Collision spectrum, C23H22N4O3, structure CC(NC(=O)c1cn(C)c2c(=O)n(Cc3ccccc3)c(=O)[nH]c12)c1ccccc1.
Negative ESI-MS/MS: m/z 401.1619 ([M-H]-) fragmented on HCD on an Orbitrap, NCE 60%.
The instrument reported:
254.0925 53 C14H12N3O2-
253.0847 13
242.1287 9
239.0689 54 C13H9N3O2-
163.0378 51 C7H5N3O2-
148.0145 14
135.0431 10 C6H5N3O-
121.0400 100
106.0166 6
95.0608 7
93.0451 12
41.9980 9 CNO-
